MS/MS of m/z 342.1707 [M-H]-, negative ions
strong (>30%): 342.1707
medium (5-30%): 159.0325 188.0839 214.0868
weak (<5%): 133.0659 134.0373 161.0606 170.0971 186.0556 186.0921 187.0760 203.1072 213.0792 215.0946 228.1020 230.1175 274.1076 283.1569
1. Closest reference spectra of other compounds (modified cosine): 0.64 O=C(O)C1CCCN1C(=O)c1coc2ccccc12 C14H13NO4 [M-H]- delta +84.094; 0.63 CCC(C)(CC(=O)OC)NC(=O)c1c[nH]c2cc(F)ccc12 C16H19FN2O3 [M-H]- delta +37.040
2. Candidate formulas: C20H25NO4 (-1.1 ppm), C15H26ClN5O2 (+1.4 ppm), C15H28F3NO2S (-3.8 ppm), C13H30FN3O2S2 (+4.7 ppm); 20 CHNOPSFCl formulas within 5 ppm
3. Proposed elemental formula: C20H25NO4
4. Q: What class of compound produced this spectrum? Phenol ethers / Anisoles
5. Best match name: Cilomilast
6. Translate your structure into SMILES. COc1ccc(C2(C#N)CCC(C(=O)O)CC2)cc1OC1CCCC1
7. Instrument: Orbitrap ID-X, MSn scans merged into one pseudo-MS2
8. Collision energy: stepped or merged NCE 20/40/45/60
